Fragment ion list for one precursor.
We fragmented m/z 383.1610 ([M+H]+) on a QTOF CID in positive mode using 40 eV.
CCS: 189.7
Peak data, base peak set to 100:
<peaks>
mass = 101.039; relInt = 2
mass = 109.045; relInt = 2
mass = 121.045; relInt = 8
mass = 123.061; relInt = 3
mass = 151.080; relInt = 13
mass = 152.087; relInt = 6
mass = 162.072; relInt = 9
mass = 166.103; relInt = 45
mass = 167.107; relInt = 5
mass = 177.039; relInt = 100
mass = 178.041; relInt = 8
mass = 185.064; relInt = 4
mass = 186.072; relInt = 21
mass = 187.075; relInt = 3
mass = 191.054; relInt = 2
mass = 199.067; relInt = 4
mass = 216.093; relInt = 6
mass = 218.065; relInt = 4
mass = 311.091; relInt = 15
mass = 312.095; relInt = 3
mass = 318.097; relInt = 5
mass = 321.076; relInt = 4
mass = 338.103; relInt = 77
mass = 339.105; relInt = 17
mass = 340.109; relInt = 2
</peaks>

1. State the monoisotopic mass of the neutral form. 382.1529
2. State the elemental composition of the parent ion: C17H19F4N6+
3. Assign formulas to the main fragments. 338.103 C15H12F4N5+, 318.097 C15H11F3N5+, 166.103 C10H13FN+, 162.072 C10H9FN+, 121.045 C8H6F+
4. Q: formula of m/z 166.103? C10H13FN+
5. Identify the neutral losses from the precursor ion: C2H7N (dimethylamine or ethylamine) to 338.103
6. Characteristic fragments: 109.045 = fluorobenzyl
7. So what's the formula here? C17H18F4N6
8. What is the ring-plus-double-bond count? 10
9. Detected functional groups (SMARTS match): tertiary amine, aniline nitrogen, benzene ring, pyrimidine, trifluoromethyl, aryl fluoride
10. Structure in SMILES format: Cc1cc(NCC(c2ccc(F)cc2)N(C)C)n2nc(C(F)(F)F)nc2n1
